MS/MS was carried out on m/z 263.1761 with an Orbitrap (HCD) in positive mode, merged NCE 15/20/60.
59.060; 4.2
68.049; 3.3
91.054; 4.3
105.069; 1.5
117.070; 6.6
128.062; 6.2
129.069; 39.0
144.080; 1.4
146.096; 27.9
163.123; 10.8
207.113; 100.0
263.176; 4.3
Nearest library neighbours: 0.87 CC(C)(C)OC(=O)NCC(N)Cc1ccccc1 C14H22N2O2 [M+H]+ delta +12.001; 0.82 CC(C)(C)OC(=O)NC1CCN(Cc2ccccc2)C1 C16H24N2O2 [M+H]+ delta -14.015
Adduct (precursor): [M+H]+
Formulas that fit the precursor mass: C12H23FN2O3 (-1.7 ppm), C15H22N2O2 (+2.7 ppm), C14H27ClO2 (-4.3 ppm); 5 CHNOPSFCl formulas within 5 ppm
Give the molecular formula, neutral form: C15H22N2O2
Interpreted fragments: 207.113 C11H15N2O2+, 163.123 C10H15N2+, 146.096 C10H12N+, 129.069 C10H9+, 117.070 C9H9+
Name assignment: tert-butyl 4-phenylpyrrolidin-3-ylcarbamate
Candidate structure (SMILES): CC(C)(C)OC(=O)NC1CNCC1c1ccccc1
